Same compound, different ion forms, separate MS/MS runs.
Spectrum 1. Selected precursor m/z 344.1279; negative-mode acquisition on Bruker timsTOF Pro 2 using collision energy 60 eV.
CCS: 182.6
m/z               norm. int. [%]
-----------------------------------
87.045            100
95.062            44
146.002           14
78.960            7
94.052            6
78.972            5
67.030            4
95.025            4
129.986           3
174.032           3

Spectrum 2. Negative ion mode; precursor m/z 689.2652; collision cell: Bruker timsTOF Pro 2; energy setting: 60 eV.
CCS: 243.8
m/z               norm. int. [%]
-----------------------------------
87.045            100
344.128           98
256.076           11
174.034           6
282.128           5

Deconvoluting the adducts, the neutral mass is 345.1352 from 344.1279 as [M-H]-, 345.1362 from 689.2652 as [2M-H]-.
Question: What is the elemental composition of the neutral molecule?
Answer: C14H23N3O5S
Question: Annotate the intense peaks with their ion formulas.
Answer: from the [2M-H]- precursor, 344.128 C14H22N3O5S-, 282.128 C13H20N3O2S-, 256.076 C10H14N3O3S-, 174.034 C5H8N3O2S-, 87.045 C4H7O2-
Question: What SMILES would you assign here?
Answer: C1CC(O)(C(C)(C)C(=O)O)CCN1S(=O)(=O)c1cn(CC)cn1
